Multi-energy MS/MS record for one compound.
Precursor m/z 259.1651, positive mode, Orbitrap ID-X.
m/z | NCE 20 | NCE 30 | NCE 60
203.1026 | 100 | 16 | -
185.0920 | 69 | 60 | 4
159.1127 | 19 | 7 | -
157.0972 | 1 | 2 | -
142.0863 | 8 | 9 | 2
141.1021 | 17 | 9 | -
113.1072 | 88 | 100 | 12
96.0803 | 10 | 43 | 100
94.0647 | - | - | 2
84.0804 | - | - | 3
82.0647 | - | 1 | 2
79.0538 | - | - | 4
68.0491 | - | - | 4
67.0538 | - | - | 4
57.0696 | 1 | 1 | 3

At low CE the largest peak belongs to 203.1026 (C8H15N2O4+); by high CE, 96.0803 (C6H10N+) is largest.
Q: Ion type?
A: [M+H]+
Q: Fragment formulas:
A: 203.1026 C8H15N2O4+; 185.0920 C8H13N2O3+; 159.1127 C7H15N2O2+; 141.1021 C7H13N2O+; 113.1072 C6H13N2+; 96.0803 C6H10N+
Q: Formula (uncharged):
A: C12H22N2O4
Q: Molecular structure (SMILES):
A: CC(C)(C)OC(=O)N1CCC(C(N)C(=O)O)CC1
